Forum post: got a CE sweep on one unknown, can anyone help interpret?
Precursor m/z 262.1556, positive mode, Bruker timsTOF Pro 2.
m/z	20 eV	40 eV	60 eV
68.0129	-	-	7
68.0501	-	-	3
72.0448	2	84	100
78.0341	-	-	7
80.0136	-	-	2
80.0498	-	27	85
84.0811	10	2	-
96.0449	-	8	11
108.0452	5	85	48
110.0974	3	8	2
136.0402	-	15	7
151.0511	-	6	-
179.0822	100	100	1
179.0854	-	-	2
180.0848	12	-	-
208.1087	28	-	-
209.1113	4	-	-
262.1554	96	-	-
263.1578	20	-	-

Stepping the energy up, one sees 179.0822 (C9H11N2O2+) lose its lead to 72.0448 (C3H6NO+).
- Adduct: [M+H]+
- Which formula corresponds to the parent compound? C14H19N3O2
- Structure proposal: o1nc(C2CC2)cc1C(=O)NCCN1CC=CCC1
